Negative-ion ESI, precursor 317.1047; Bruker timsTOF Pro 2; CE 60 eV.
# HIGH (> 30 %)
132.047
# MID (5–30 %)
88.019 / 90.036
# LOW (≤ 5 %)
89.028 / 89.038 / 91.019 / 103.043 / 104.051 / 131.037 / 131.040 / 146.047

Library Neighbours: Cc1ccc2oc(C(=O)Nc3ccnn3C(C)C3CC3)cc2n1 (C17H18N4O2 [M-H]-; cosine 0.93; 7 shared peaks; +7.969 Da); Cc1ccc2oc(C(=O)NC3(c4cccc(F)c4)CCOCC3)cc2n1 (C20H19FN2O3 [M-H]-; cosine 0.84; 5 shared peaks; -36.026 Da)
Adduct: [M-H]-
Candidate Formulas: C18H14N4O2 (+0.9 ppm), C8H21ClFN6O2P (-5.2 ppm), C14H22O6S (-5.4 ppm), C13H20FN2O4P (-7.8 ppm), C18H19FO2S (+9.4 ppm); 60 CHNOPSFCl formulas within 10 ppm
Formula: C18H14N4O2
Precursor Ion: C18H13N4O2-
Rdbe: 14
Smiles: Cc1ccc2oc(C(=O)Nc3cccc(-n4ccnc4)c3)cc2n1
